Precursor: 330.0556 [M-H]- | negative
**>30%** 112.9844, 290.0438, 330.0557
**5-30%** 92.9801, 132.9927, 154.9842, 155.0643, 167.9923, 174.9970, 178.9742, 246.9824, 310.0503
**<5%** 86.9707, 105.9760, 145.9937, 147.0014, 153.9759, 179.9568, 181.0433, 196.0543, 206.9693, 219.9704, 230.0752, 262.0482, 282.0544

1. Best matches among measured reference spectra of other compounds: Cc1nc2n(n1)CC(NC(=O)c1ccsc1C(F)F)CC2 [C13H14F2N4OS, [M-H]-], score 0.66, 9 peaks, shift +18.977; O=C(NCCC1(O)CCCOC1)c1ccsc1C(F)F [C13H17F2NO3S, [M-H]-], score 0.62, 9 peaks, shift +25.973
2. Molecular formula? C13H15F2N3OS2
3. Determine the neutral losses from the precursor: FH (hydrogen fluoride) to 310.0503
4. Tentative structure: CC(C)(C)c1nnc(CNC(=O)c2ccsc2C(F)F)s1
5. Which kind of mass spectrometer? Bruker timsTOF Pro 2
6. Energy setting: 20/40/60 eV combined
7. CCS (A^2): 177.3
